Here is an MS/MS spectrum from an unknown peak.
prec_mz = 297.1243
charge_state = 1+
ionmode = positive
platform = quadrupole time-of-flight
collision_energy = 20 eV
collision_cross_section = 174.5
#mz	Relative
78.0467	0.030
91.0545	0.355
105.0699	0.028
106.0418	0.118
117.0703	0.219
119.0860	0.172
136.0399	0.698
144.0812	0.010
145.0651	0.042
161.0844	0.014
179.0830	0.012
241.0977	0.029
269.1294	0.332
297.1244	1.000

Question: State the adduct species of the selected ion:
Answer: [M+H]+
Question: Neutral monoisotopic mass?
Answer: 296.1161
Question: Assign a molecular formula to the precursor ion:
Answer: C17H17N2O3+
Question: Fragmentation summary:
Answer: 269.1294 C16H17N2O2+, 136.0399 C7H6NO2+, 119.0860 C9H11+, 117.0703 C9H9+, 91.0545 C7H7+
Question: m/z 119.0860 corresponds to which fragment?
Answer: C9H11+
Question: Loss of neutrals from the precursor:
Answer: CO (carbon monoxide) to 269.1294
Question: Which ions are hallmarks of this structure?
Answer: 91.0545 = benzyl/tropylium
Question: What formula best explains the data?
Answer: C17H16N2O3
Question: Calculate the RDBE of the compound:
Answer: 11
Question: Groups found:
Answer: amide, nitro, benzene ring
Question: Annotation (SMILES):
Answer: O=C(NCc1ccc([N+](=O)[O-])cc1)C1(c2ccccc2)CC1
Question: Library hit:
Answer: N-[(4-nitrophenyl)methyl]-1-phenylcyclopropane-1-carboxamide
